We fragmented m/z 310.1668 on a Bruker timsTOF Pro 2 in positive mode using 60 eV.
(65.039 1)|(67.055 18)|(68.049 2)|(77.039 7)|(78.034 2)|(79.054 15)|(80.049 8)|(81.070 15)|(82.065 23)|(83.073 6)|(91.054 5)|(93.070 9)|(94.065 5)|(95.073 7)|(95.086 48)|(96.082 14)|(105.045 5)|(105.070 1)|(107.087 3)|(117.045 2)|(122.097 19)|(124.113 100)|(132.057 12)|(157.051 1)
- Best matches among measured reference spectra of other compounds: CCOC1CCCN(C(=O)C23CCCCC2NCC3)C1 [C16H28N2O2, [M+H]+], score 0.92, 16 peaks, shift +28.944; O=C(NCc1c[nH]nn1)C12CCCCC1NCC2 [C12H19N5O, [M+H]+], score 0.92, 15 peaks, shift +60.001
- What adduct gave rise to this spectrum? [M+H]+
- Exact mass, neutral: 309.1590
- Formulas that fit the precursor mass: C14H28FNOS2 (-0.4 ppm), C17H19N5O (+1.8 ppm), C10H24N5O4P (+9.5 ppm); 21 CHNOPSFCl formulas within 10 ppm
- Based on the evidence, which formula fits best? C17H19N5O
- Write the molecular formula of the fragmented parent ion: C17H20N5O+
- Main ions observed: 124.113 C8H14N+, 122.097 C8H12N+, 95.086 C7H11+, 82.065 C5H8N+, 67.055 C5H7+
- Neutral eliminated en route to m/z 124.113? C9H6N4O
- Elucidated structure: c1cn2cncc2cc1-c1noc(C23CCCCC2NCC3)n1
